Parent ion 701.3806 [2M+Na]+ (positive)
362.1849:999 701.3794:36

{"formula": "C20H25N3O2", "instrument": "Bruker timsTOF Pro 2", "collision_energy": "20 eV", "ccs": "262.0"}
